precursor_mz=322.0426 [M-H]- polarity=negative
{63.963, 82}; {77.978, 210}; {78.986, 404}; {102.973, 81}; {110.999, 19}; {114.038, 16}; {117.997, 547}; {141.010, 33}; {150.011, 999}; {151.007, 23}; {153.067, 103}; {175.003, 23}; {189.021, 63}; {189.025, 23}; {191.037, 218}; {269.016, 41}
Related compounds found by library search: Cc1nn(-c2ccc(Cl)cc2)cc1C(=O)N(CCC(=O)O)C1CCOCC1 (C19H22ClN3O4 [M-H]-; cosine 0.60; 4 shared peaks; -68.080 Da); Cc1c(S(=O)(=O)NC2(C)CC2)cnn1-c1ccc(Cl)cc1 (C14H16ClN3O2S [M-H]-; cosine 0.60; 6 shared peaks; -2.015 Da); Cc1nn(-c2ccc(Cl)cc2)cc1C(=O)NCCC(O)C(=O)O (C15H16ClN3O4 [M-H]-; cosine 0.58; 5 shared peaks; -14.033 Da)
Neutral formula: C14H14ClN3O2S
Candidate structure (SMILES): N#CCCCS(=O)(=O)Cc1ccn(-c2ccc(Cl)cc2)n1
Instrument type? Bruker timsTOF Pro 2
Energy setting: 40 eV
Collision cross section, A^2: 176.2
